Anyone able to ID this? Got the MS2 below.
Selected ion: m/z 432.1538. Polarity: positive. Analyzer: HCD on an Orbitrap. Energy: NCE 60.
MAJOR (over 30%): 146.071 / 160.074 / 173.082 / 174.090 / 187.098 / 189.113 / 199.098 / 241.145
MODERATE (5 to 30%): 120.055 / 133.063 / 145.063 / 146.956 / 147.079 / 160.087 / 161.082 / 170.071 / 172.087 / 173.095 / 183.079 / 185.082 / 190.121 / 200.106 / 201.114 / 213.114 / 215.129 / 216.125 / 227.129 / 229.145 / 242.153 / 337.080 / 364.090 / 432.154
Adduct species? [M+H]+
MolecularFormula: C20H25N5O2S2
Which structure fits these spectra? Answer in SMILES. O=S(=O)(c1cccs1)N1CCCC2(C1)Nc1cccnc1N=C2NC1CCCC1
